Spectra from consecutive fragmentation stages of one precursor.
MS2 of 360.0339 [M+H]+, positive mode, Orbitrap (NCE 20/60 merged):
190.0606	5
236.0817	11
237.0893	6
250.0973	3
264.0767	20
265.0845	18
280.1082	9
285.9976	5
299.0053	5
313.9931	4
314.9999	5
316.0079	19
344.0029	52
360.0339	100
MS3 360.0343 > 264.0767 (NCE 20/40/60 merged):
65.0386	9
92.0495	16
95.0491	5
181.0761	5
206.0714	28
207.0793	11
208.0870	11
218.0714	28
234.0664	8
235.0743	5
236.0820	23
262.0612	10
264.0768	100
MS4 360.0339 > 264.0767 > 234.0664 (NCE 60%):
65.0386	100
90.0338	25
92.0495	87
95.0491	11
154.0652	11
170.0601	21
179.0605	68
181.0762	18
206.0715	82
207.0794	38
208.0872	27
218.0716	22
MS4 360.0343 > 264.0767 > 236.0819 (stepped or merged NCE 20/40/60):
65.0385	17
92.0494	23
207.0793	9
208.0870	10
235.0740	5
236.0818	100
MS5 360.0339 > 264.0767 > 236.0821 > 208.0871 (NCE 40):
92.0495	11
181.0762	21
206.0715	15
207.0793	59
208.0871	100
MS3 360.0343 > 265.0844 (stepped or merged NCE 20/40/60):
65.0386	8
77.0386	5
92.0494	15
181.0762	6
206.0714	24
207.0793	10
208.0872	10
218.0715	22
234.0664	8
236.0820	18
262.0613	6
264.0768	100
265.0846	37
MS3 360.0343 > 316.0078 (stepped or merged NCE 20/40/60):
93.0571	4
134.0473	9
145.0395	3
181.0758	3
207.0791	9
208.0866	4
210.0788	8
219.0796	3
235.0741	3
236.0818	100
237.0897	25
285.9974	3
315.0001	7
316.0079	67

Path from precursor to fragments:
C16H15BrN3O2+ -(CH5Br)-> C15H10N3O2+ -(CH2O)-> C14H8N3O+
C16H15BrN3O2+ -(CH5Br)-> C15H10N3O2+ -(CO)-> C14H10N3O+ -(CO)-> C13H10N3+
C16H15BrN3O2+ -(CH4Br)-> C15H11N3O2+
C16H15BrN3O2+ -(C2H4O)-> C14H11BrN3O+
formula: C16H14BrN3O2
class: Organoheterocyclic compounds > Diazanaphthalenes > Benzodiazines
smiles: COc1cc2ncnc(Nc3cccc(Br)c3)c2cc1OC
